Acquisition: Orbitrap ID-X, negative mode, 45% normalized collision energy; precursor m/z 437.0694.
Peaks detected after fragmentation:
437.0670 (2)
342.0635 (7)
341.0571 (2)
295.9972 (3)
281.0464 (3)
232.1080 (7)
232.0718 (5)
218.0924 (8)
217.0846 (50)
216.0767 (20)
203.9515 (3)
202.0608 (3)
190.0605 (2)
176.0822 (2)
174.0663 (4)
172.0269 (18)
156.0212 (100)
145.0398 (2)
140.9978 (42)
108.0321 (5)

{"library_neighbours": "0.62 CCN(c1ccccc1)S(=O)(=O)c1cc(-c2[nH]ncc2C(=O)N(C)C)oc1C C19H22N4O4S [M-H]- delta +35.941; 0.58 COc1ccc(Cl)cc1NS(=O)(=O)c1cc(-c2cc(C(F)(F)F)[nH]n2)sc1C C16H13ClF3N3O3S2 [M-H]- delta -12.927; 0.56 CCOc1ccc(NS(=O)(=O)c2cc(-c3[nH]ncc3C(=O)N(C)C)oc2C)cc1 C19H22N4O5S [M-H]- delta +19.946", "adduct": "[M-H]-", "neutral_mass": "438.0765", "formula": "C18H19ClN4O5S", "smiles": "COc1ccc(Cl)cc1NS(=O)(=O)c1cc(-c2[nH]ncc2C(=O)N(C)C)oc1C", "name": "5-{4-[(5-CHLORO-2-METHOXYPHENYL)SULFAMOYL]-5-METHYLFURAN-2-YL}-N,N-DIMETHYL-1H-PYRAZOLE-4-CARBOXAMIDE"}
